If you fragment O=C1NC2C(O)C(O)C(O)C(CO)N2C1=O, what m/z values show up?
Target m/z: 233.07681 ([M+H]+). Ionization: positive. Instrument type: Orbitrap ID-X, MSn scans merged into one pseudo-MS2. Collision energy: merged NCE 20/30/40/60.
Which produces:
[68.04934]=18 C4H6N+
[84.04429]=29 C4H6NO+
[113.03450]=26 C4H5N2O2+
[144.06556]=21 C6H10NO3+
[197.05585]=37 C8H9N2O4+
[215.06653]=72 C8H11N2O5+
[233.07730]=100 C8H13N2O6+
